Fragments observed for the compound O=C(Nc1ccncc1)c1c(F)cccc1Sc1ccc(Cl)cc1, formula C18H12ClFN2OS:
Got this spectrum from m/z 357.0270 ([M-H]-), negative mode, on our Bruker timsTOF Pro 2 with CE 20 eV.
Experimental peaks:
tall (above 30% of base peak): 357.028 / 236.995 | medium (5-30%): 234.979 / 203.038 / 201.018 | short (below 5%): 337.021 / 216.989
Collision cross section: 181.9
